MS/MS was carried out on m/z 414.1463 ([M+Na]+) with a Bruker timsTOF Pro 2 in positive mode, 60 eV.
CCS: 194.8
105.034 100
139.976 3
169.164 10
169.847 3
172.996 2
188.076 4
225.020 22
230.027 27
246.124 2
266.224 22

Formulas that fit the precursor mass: C19H25N3O4S (+1.3 ppm), C12H22F5N7S (-1.7 ppm), C16H29ClF3NO2S (+2.9 ppm), C21H27Cl2N3 (-2.9 ppm), C15H25N3O9 (-5.1 ppm); 106 CHNOPSFCl formulas within 10 ppm. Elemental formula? C19H25N3O4S. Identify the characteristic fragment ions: 105.034 = benzoyl. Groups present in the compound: amide; sulfonamide; benzene ring; piperidine. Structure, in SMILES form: CC(C)c1cc(CNS(=O)(=O)C2CCCN(C(=O)c3ccccc3)C2)on1. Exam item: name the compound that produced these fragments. 1-benzoyl-N-{[3-(propan-2-yl)-1,2-oxazol-5-yl]methyl}piperidine-3-sulfonamide.
